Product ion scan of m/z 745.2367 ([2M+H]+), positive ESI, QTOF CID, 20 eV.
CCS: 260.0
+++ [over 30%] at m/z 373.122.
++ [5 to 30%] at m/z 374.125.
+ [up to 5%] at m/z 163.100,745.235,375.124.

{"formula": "C19H20N2O4S", "precursor_ion": "C38H41N4O8S2+", "smiles": "Cc1ccc2c(c1)OC(C)CN2S(=O)(=O)c1ccc2c(c1)C(=O)NCC2"}
